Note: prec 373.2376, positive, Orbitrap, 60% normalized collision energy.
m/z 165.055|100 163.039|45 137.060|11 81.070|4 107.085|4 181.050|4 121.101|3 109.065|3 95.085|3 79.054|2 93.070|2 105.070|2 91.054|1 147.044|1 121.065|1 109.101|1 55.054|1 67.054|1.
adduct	[M+H]+
formula	C23H32O4
class	Organic oxygen compounds > Organooxygen compounds > Carbonyl compounds
smiles	CC(=CCc1c(O)cc(C)c(C=O)c1O)CCC1(C)C(C)CCC(=O)C1C
name	LL-Z1272.Episilon
